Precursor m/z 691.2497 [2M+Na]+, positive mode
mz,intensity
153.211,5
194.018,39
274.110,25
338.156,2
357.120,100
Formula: C15H18F4N2O2
Instrument: Bruker timsTOF Pro 2
Collision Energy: 60 eV
Ccs: 245.2
